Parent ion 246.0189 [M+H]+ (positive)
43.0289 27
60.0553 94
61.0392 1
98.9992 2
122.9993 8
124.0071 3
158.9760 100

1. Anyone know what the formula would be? C9H9Cl2N3O
2. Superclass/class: Benzenoids > Benzene and substituted derivatives > Halobenzenes
3. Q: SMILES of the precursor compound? NC(N)=NC(=O)Cc1c(Cl)cccc1Cl
4. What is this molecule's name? guanfacine
5. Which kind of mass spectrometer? Orbitrap ID-X
6. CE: NCE 60
